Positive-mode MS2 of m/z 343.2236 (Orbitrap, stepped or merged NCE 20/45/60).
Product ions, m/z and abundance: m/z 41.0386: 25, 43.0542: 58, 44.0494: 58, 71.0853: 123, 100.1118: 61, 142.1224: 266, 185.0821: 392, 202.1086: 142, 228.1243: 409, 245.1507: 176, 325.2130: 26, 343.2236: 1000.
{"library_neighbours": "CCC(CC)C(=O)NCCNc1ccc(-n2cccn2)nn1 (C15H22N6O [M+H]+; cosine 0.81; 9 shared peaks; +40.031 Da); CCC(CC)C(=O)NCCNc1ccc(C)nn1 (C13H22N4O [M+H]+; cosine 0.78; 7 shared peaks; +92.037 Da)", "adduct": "[M+H]+", "candidate_formulas": "C23H28F2 (+1.2 ppm), C18H26N6O (-1.4 ppm), C10H28ClFN10 (-2.3 ppm), C20H35ClS (+4.5 ppm); 13 CHNOPSFCl formulas within 5 ppm", "formula": "C18H26N6O", "fragments": "245.1507 C12H17N6+; 228.1243 C12H14N5+; 202.1086 C10H12N5+; 185.0821 C10H9N4+; 142.1224 C8H16NO+", "rdbe": "9", "smiles": "CCC(CC)C(=O)NCCNc1ccc(Nc2cccc(C)n2)nn1"}
